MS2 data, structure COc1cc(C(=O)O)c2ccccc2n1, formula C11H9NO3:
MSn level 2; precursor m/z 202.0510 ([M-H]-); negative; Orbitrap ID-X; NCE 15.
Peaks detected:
mz 143.0372 intensity 2
mz 144.0449 intensity 100
mz 158.0606 intensity 5
mz 202.0504 intensity 11
